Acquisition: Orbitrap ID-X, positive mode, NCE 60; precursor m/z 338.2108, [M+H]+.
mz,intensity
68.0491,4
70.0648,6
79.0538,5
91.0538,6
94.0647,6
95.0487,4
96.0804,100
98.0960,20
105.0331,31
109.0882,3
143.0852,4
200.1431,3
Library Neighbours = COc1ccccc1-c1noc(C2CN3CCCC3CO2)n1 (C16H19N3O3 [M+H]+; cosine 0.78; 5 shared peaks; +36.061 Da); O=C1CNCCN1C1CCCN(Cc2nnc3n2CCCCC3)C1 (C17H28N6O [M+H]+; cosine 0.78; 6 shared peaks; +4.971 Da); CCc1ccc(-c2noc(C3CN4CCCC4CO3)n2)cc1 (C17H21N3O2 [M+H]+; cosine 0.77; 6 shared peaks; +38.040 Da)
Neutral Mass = 337.2042
Candidate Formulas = C17H28ClN5 (+0.6 ppm), C22H27NO2 (-1.9 ppm), C17H30F3NS (-4.7 ppm), C16H33Cl2N3 (-4.8 ppm); 13 CHNOPSFCl formulas within 5 ppm
Formula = C22H27NO2
Fragments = 105.0331 C7H5O+, 98.0960 C6H12N+, 96.0804 C6H10N+, 95.0487 C6H7O+, 94.0647 C6H8N+, 91.0538 C7H7+, 79.0538 C6H7+, 70.0648 C4H8N+
Diagnostic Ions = 105.0331 = benzoyl, 91.0538 = benzyl/tropylium
Np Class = Alkaloids; Lysine alkaloids; Piperidine alkaloids
Groups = ketone; alcohol; tertiary amine; benzene ring; piperidine
Smiles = CN1C(CC(=O)c2ccccc2)CCCC1CC(O)c1ccccc1
Name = lobeline
